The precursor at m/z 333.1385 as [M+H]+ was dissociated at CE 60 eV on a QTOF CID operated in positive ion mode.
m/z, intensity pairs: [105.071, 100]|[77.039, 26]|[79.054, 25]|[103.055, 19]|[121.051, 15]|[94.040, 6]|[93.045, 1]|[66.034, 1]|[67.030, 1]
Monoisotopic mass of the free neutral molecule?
332.1307
MolecularFormula:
C16H20N4O2S
Calc. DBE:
9
Inferred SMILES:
n1c(NS(=O)(=O)Cc2cccc(C)c2)c(C#N)cn1C(C)(C)C
